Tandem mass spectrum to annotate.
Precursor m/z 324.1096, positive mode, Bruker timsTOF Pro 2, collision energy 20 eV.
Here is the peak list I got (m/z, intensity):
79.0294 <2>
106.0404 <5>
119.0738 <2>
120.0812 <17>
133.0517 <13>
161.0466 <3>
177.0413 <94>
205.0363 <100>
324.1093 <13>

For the [M+H]+ case the neutral comes to 324.1096 - 1.0073 = 323.1023 Da.
Formula: C16H13N5O3, +1.5 ppm, RDBE 13 (one of 55 candidates at 10 ppm).
Peak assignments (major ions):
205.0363 C8H5N4O3+, loss of C8H9N
177.0413 C7H5N4O2+, loss of C9H9NO
133.0517 C6H5N4+, loss of C10H9NO3
120.0812 C8H10N+, loss of C8H4N4O3
Annotation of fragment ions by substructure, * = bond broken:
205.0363 *C(=O)Cn1c(-c2ncccn2)noc1=O
177.0413 *Cn1c(-c2ncccn2)noc1=O
120.0812 *N1CCc2ccccc21
Formula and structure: C16H13N5O3; O=C(Cn1c(-c2ncccn2)noc1=O)N1CCc2ccccc21
